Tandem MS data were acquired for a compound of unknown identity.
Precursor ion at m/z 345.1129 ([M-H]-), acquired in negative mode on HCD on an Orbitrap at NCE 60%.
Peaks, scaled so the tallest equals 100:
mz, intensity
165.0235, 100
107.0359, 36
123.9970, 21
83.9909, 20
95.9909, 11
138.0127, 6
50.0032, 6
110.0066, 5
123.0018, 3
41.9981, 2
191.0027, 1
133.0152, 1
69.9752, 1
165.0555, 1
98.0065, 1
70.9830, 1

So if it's [M-H]-, the molecule itself is 345.1129 + 1.0073 = 346.1202 Da.
Formula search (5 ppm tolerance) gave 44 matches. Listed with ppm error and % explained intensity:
C12H16F2N6O4 +0.2 ppm, 81%
C10H19ClN10S -0.5 ppm, 98%
C15H18N6O2S -2.9 ppm, 100%
C13H17F3N6S +4.1 ppm, 97%
Both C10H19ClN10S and C15H18N6O2S rationalize the MS/MS pattern to the same extent, and the correct formula is C15H18N6O2S (-2.9 ppm, RDBE 10).
Consistent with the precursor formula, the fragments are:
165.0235 C6H5N4S-, loss of C9H12N2O2
107.0359 C4H3N4-, loss of C11H14N2O2S
83.9909 C3H2NS-, loss of C12H15N5O2
50.0032 C3N-, loss of C12H17N5O2S
Substructures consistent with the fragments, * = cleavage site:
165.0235 *Nc1cn[nH]c1-c1nccs1
83.9909 *c1nccs1
Pretty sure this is O=C1CCC(NC(=O)Nc2cn[nH]c2-c2nccs2)C2(CCC2)N1 - formula checks out as C15H18N6O2S.
